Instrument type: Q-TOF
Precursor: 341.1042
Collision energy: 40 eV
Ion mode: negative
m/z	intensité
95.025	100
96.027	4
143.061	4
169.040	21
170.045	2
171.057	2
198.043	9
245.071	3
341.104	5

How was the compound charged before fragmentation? [M-H]-. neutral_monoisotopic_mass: 342.1117. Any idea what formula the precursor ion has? C20H13N4O2-. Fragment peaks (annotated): 198.043 C11H6N2O2-; 169.040 C10H5N2O-; 95.025 C4H3N2O-. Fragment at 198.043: C11H6N2O2-. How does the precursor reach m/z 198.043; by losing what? C9H7N2. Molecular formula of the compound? C20H14N4O2. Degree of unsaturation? 16. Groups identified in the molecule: amide, benzene ring, pyridine. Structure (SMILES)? c1ccc2c(NC(=O)c3cccc(Oc4cnccn4)c3)cccc2n1.
